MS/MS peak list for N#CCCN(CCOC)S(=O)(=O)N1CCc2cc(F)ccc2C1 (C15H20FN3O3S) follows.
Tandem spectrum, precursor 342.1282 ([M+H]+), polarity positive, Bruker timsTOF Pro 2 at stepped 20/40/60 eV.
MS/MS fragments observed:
88.076 39 C4H10NO+
97.076 29 C5H9N2+
103.054 13 C8H7+
123.061 11 C8H8F+
130.065 12 C9H8N+
135.048 49
148.056 11 C9H7FN+
150.072 100 C9H9FN+
214.034 23 C9H9FNO2S+
301.103 8 C13H18FN2O3S+
310.103 44 C14H17FN3O2S+
342.129 25 C15H21FN3O3S+
Collision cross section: 168.3
